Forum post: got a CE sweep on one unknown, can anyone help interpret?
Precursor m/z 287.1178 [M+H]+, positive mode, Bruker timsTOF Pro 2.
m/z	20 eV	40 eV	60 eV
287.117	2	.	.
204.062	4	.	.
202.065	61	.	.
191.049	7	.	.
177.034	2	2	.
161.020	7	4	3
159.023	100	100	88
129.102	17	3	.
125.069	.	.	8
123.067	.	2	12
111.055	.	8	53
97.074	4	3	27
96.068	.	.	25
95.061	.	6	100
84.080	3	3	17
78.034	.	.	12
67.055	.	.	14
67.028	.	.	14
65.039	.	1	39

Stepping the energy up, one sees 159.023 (C5H7N2O2S+) lose its lead to 95.061 (C5H7N2+).
{"fragments": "202.065 C7H12N3O2S+; 159.023 C5H7N2O2S+; 129.102 C6H13N2O+; 111.055 C5H7N2O+; 96.068 C5H8N2+; 95.061 C5H7N2+; 78.034 C5H4N+; 67.028 C3H3N2+", "formula": "C11H18N4O3S", "smiles": "O=S(=O)(c1c(C)n[nH]c1C)N(C)CC(=O)NC1CC1", "name": "N-cyclopropyl-2-(N-methyl-3,5-dimethyl-1H-pyrazole-4-sulfonamido)acetamide"}
